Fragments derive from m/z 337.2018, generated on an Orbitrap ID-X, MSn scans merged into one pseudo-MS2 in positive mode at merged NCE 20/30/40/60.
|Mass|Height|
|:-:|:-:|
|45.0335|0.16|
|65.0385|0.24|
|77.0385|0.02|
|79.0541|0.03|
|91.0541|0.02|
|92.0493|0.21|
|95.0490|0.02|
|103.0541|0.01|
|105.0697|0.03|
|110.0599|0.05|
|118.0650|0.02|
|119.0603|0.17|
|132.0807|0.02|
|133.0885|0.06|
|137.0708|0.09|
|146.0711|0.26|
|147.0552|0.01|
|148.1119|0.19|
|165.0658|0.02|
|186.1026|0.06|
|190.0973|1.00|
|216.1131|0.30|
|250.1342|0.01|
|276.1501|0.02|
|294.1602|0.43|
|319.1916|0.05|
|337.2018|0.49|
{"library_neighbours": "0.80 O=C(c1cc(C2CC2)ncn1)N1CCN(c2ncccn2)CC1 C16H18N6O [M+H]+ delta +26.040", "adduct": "[M+H]+", "neutral_mass": "336.1950", "formula": "C20H24N4O", "smiles": "Cc1ccc(C)c(N2CCN(C(=O)c3cc(C4CC4)ncn3)CC2)c1"}
